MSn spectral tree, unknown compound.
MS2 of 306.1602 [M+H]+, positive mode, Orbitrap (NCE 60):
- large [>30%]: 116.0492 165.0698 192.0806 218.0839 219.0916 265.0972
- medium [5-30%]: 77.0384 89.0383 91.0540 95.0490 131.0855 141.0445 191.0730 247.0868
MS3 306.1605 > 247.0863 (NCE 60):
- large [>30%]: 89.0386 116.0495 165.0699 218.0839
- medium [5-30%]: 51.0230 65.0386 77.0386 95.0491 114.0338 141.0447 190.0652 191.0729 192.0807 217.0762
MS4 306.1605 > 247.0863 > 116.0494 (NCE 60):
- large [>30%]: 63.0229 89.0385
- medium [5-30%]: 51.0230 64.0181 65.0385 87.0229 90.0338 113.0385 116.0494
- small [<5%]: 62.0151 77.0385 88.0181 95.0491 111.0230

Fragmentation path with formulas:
C19H20N3O+ -(C3H9N)-> C16H11N2O+
formula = C19H19N3O
smiles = CCN(C)C(=O)c1cc(-c2ccccc2)n(-c2ccccc2)n1
